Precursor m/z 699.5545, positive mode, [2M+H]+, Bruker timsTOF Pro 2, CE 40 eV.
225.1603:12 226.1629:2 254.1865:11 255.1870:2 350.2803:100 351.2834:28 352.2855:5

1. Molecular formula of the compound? C20H35N3O2
2. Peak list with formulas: 350.2803 C20H36N3O2+; 254.1865 C13H24N3O2+; 225.1603 C12H21N2O2+
3. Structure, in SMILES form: CCC1CN(C)CCCN1C(=O)C1CC(=O)N(C2CCCCCC2)C1
